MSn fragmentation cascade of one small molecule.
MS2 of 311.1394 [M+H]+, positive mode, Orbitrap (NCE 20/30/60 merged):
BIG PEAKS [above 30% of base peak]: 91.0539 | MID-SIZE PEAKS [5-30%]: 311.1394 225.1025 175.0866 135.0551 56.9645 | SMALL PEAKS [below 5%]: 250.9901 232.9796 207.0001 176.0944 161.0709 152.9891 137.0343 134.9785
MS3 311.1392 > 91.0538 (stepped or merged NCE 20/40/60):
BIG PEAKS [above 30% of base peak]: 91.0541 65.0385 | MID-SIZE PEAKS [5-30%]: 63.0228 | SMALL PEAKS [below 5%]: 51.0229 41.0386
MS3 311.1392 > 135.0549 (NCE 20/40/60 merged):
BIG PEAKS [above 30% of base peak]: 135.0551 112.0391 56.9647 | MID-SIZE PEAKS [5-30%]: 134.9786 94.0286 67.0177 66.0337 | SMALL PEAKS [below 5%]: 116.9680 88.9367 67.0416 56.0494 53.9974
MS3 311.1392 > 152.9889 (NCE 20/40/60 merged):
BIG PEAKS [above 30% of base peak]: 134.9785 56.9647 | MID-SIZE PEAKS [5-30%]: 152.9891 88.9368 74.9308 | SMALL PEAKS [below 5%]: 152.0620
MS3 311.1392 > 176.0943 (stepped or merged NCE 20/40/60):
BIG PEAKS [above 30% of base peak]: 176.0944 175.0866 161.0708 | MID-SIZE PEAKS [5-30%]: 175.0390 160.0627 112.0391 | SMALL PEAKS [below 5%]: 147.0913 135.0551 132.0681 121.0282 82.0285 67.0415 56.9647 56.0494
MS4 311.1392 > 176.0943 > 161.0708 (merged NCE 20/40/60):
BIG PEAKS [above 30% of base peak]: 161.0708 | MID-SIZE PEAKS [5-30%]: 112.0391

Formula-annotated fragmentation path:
C18H19N2O3+ -(C11H12N2O3)-> C7H7+
C18H19N2O3+ -(C8H7O2)-> C10H12N2O+ -(CH3)-> C9H9N2O+
Assigned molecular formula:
C18H18N2O3
Proposed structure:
Cc1nc2c(OCc3ccccc3)cccn2c(=O)c1CCO
